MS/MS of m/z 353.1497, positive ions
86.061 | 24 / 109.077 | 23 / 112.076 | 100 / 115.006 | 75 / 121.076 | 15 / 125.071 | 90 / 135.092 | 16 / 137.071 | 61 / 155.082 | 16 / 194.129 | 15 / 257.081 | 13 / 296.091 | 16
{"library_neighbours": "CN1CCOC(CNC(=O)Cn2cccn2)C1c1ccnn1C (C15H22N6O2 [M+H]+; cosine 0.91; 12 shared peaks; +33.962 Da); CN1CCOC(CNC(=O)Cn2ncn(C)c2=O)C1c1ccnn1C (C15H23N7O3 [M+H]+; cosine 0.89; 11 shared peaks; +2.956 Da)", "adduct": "[M+H]+", "neutral_mass": "352.1415", "candidate_formulas": "C20H26ClFS (-1.0 ppm), C15H21ClN6O2 (+2.8 ppm), C13H25FN4O2S2 (+6.0 ppm); 76 CHNOPSFCl formulas within 10 ppm", "formula": "C15H21ClN6O2", "smiles": "CN1CCOC(CNC(=O)Cn2cc(Cl)cn2)C1c1ccnn1C", "name": "2-(4-chloro-1H-pyrazol-1-yl)-N-{[(2S,3S)-4-methyl-3-(1-methyl-1H-pyrazol-5-yl)morpholin-2-yl]methyl}acetamide", "instrument": "Bruker timsTOF Pro 2", "collision_energy": "40 eV", "ccs": "178.7"}
